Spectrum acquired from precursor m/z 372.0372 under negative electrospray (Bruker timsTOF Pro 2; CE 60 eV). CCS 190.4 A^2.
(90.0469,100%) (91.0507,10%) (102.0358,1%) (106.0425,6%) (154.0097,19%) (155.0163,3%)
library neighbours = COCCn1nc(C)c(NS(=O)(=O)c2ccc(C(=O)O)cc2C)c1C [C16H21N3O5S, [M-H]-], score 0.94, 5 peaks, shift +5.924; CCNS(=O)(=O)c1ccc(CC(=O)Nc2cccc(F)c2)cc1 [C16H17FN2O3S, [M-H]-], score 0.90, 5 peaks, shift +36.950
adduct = [M-H]-
neutral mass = 373.0442
candidate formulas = C11H17Cl2N3O7 (+0.3 ppm), C18H15NO4S2 (+0.6 ppm), C11H7F4N9S (-9.8 ppm); 161 CHNOPSFCl formulas within 10 ppm
formula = C18H15NO4S2
fragments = 154.0097 C7H6O2S-, 106.0425 C7H6O-, 90.0469 C7H6-
smiles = Cc1ccc(S(=O)(=O)Cc2csc(-c3cccc(C(=O)O)c3)n2)cc1
